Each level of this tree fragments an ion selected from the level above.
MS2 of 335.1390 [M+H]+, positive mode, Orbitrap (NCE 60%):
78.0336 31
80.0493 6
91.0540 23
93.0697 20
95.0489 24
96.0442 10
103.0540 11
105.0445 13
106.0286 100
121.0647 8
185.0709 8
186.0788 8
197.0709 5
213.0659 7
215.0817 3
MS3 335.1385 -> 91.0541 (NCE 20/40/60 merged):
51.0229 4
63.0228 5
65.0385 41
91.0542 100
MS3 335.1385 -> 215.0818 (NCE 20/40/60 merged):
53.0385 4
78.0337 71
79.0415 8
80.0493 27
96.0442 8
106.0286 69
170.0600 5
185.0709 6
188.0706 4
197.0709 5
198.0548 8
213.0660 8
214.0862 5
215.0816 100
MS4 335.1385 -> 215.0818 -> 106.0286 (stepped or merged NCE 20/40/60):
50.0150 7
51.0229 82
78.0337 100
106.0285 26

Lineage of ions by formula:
C20H19N2O3+ -(C13H12N2O3)-> C7H7+
C20H19N2O3+ -(C8H8O)-> C12H11N2O2+ -(C6H7NO)-> C6H4NO+
Question: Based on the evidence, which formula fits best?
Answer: C20H18N2O3
Question: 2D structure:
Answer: O=C(Nc1cccc(OCCOc2ccccc2)c1)c1cccnc1
